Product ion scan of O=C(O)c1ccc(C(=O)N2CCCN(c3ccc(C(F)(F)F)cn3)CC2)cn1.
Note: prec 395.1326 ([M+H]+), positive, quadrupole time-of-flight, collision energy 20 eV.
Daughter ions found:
[
[311.131,36]
[331.138,252]
[355.121,151]
[375.127,999]
[377.123,30]
[395.133,104]
]
